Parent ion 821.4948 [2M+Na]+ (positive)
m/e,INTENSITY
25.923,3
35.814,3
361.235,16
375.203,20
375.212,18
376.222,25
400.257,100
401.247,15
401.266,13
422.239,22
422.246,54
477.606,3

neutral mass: 399.2522
formula: C23H33N3O3
instrument: Bruker timsTOF Pro 2
collision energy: 20 eV
ccs: 268.4
